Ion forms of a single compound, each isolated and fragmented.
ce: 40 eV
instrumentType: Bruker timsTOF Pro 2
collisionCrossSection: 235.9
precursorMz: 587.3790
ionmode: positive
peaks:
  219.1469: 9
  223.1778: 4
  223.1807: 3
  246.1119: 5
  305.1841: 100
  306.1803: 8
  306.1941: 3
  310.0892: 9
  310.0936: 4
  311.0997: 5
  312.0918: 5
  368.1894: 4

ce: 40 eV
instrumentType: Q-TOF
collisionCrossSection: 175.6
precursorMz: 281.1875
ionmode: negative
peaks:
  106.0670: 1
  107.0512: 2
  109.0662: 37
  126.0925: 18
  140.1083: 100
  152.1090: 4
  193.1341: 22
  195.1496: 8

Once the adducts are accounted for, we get 282.1949 from 587.3790 as [2M+Na]+; 282.1948 from 281.1875 as [M-H]-.
{"formula": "C15H26N2O3", "fragments": "from the [2M+Na]+ precursor, 305.1841 C15H26N2NaO3+, 219.1469 C11H20N2NaO+", "smiles": "CC(CC(=O)O)N1CCN(C(=O)CCC2CCC2)CC1"}
